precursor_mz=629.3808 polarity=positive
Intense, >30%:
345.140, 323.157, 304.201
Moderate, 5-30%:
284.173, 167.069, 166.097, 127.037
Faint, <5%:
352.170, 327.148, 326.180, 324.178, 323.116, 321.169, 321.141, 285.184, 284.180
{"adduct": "[2M+Na]+", "neutral_mass": "303.1947", "formula": "C17H25N3O2", "fragments": "284.173 C15H23N3NaO+, 166.097 C8H12N3O+", "groups": "amide, pyrrolidine", "smiles": "n1nc(O)ccc1C1CCCN1C(=O)CC1CCCCC1C", "instrument": "Bruker timsTOF Pro 2", "collision_energy": "stepped 20/40/60 eV", "ccs": "219.3"}
